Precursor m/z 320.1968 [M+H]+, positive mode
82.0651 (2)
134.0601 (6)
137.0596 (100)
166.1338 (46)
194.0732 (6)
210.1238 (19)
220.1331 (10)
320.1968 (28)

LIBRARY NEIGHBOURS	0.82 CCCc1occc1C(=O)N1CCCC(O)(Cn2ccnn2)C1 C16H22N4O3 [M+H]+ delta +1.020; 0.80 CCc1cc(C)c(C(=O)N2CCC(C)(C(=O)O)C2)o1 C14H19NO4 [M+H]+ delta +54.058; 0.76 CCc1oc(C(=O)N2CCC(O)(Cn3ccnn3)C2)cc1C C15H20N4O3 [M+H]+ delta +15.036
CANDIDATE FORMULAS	C17H25N3O3 (-0.2 ppm), C10H25N9OS (-2.4 ppm), C12H26ClN7O (+2.5 ppm), C11H26N7O2P (+3.0 ppm), C12H25F4N3O2 (+3.9 ppm); 8 CHNOPSFCl formulas within 5 ppm
FORMULA	C17H25N3O3
FRAGMENTS	220.1331 C13H18NO2+; 210.1238 C10H16N3O2+; 166.1338 C9H16N3+; 137.0596 C8H9O2+; 134.0601 C8H8NO+
SMILES	CCCc1occc1C(=O)N1CCC(N2CCCNC2=O)CC1
INSTRUMENT	Orbitrap ID-X
COLLISION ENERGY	NCE 20%
